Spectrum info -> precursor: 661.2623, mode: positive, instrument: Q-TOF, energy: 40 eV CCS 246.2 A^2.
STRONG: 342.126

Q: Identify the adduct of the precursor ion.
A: [2M+Na]+
Q: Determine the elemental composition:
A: C16H21N3O2S
